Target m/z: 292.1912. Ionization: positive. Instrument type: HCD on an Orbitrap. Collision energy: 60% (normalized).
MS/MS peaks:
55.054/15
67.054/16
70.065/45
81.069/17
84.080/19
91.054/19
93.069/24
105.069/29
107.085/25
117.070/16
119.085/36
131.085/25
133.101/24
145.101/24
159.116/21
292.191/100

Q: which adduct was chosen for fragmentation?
[M+H]+
Neutral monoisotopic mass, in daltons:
291.1834
Report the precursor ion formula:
C17H26NO3+
What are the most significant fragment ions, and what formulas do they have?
145.101 C11H13+, 133.101 C10H13+, 131.085 C10H11+, 119.085 C9H11+, 107.085 C8H11+, 105.069 C8H9+, 93.069 C7H9+, 70.065 C4H8N+
m/z 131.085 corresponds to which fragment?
C10H11+
Seeing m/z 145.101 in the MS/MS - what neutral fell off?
C6H13NO3
Do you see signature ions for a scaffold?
70.065 = pyrrolinium (proline/pyrrolidine immonium)
Provide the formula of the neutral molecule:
C17H25NO3
Number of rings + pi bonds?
6
Compound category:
Alkaloids and derivatives > Stemona alkaloids > Stenine-type alkaloids
NP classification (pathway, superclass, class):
Alkaloids > Ornithine alkaloids > Stemona alkaloids
Which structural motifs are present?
lactone; lactam
Proposed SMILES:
CCC1C2CCCCN3C(=O)CC(C4C(C)C(=O)OC14)C23
Give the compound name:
2-Oxostenine
